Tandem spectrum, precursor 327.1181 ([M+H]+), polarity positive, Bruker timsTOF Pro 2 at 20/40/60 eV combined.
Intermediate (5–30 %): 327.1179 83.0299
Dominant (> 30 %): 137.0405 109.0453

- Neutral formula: C15H19FN2O3S
- For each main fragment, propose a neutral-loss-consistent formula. 137.0405 C8H6FO+, 109.0453 C7H6F+
- Which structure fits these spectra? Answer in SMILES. Cc1ccc(C(=O)N2CCN3CCS(=O)(=O)CC3C2)cc1F
- Annotated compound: 8-(3-fluoro-4-methylbenzoyl)-octahydro-2lambda6-pyrazino[2,1-c][1,4]thiazine-2,2-dione
